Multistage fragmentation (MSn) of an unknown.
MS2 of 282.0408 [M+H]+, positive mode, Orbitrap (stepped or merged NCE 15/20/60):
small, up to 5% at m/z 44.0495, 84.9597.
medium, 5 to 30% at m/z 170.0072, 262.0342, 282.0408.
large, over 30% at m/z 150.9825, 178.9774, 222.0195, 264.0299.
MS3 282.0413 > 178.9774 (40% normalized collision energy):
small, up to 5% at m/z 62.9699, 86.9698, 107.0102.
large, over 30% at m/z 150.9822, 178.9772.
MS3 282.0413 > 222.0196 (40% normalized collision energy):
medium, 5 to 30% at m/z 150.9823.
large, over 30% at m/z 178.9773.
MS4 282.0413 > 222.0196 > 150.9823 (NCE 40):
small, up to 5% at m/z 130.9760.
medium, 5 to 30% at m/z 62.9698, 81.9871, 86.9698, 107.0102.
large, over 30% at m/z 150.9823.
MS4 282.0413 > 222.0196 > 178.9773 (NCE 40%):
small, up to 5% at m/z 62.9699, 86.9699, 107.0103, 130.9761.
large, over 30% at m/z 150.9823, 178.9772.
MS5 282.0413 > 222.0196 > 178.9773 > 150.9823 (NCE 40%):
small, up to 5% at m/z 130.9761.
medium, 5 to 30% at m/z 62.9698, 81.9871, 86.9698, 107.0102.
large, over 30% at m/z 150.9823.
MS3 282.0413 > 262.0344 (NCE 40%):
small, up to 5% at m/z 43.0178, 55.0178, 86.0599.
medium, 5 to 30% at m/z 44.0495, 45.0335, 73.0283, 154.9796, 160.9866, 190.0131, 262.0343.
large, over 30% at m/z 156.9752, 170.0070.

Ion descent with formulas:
C10H11F3NO3S+ -(C4H9NO2)-> C6H2F3OS+
C10H11F3NO3S+ -(C2H4O2)-> C8H7F3NOS+ -(C3H5NO)-> C5H2F3S+
C10H11F3NO3S+ -(C2H4O2)-> C8H7F3NOS+ -(C2H5N)-> C6H2F3OS+ -(CO)-> C5H2F3S+
C10H11F3NO3S+ -(FH)-> C10H10F2NO3S+
Question: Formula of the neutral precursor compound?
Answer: C10H10F3NO3S
Question: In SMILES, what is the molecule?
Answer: CN(CCC(=O)O)C(=O)c1ccsc1C(F)(F)F
